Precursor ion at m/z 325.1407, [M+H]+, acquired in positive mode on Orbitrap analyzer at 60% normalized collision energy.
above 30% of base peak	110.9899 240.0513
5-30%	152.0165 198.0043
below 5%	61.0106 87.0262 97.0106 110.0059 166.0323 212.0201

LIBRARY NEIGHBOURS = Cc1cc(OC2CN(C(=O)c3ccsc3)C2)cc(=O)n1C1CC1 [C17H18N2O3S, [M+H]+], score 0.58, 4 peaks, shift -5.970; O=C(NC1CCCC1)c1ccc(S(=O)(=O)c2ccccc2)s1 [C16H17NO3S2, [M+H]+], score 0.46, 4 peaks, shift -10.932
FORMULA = C16H24N2OS2
FRAGMENTS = 240.0513 C11H14NOS2+, 198.0043 C8H8NOS2+, 166.0323 C8H8NOS+, 152.0165 C7H6NOS+, 110.9899 C5H3OS+
GROUPS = amide, tertiary amine, thioether, piperidine, thiophene
SMILES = C1CCN(CC2CSCCCN2C(=O)c2cccs2)CC1
